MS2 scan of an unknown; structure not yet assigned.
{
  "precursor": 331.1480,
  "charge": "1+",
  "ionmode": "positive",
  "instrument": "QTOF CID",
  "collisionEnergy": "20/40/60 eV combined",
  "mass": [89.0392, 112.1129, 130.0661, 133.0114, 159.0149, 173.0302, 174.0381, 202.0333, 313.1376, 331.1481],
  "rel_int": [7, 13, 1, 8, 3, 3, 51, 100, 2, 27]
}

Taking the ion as [M+H]+, the neutral mass is 331.1480 - 1.0073 = 330.1407 Da.
Elemental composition C18H22N2O2S (+1.6 ppm, RDBE 9), picked from 57 formulas within 10 ppm.
Here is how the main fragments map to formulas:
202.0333 C11H8NOS+, loss of C7H15NO
174.0381 C10H8NS+, loss of C8H15NO2
112.1129 C7H14N+, loss of C11H9NO2S
89.0392 C7H5+, loss of C11H18N2O2S
Substructure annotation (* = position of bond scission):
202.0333 *C(=O)c1ccc(-c2csc(C)n2)cc1
174.0381 *c1ccc(-c2csc(C)n2)cc1
112.1129 *CC1CCCCCN1*
Identified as {1-[4-(2-methyl-1,3-thiazol-4-yl)benzoyl]azepan-2-yl}methanol (C18H22N2O2S); SMILES: Cc1nc(-c2ccc(C(=O)N3CCCCCC3CO)cc2)cs1
